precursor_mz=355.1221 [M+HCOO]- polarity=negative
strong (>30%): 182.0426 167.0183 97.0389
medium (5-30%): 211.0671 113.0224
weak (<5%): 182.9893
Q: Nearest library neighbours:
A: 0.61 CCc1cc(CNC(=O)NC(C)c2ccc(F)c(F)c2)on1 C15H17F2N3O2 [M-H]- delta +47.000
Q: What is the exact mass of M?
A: 310.1241
Q: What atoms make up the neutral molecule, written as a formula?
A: C14H16F2N4O2
Q: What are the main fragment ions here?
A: 182.0426 C9H6F2NO-; 113.0224 C6H3F2-; 97.0389 C4H5N2O-
Q: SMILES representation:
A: Cc1noc(CCNC(=O)NC(C)c2ccc(F)c(F)c2)n1
Q: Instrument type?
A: Bruker timsTOF Pro 2
Q: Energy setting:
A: 40 eV
Q: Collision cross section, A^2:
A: 185.7
